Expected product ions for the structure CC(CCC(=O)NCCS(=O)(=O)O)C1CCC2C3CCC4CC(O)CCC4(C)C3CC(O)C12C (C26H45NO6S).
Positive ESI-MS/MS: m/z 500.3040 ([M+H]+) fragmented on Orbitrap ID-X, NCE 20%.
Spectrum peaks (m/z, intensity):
• 464.2829 → 100 <C26H42NO4S+>
• 339.2683 → 20 <C24H35O+>
• 126.0215 → 20 <C2H8NO3S+>
• 215.1791 → 8 <C16H23+>
• 208.0636 → 7 <C7H14NO4S+>
• 135.1164 → 6 <C10H15+>
• 321.2574 → 5 <C24H33+>
• 482.2935 → 4 <C26H44NO5S+>
• 161.1318 → 4 <C12H17+>
